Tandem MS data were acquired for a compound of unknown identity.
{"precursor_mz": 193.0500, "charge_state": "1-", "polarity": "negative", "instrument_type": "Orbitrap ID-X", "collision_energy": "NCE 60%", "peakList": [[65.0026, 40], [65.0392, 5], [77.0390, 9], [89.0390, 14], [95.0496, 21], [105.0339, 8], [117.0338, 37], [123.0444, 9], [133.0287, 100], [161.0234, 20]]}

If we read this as [M-H]-, the neutral should be 193.0500 + 1.0073 = 194.0573 Da.
Within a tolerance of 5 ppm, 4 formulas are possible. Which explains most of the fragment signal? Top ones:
C8H12F2OS -2.1 ppm, 36%
C10H10O4 -3.3 ppm, 100%
C11H11FS +3.7 ppm, 11%
m/z 133.0287: C8H5O2- (C10H10O4); unassigned (C8H12F2OS).
Best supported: C10H10O4, mass error -3.3 ppm, RDBE 6.
Breaking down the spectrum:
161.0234 C9H5O3-, loss of methanol (CH4O)
133.0287 C8H5O2-, loss of C2H4O2
117.0338 C8H5O-, loss of C2H4O3
95.0496 C6H7O-, loss of C4H2O3
65.0026 C4HO-, loss of C6H8O3
Substructures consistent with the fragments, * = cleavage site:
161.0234 *C(=O)C=Cc1cc(O)ccc1O
133.0287 *C=Cc1cc(O)ccc1O
npclassifier: Shikimates and Phenylpropanoids > Phenylpropanoids (C6-C3)
Has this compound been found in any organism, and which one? Murraya paniculata, Azadirachta indica
The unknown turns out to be Methyl 2,5-dihydroxycinnamate; its formula is C10H10O4 and its SMILES is COC(=O)C=Cc1cc(O)ccc1O.
